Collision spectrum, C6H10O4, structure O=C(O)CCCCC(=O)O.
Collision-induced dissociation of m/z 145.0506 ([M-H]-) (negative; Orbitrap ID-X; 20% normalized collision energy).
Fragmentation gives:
peaks <- data.frame(mz = c(83.0497, 101.0602, 145.0500, 127.0394, 81.0341),
  intensity = c(100, 100, 46, 9, 5),
  label = c("C5H7O-", "C5H9O2-", "C6H9O4-", "C6H7O3-", "C5H5O-"))
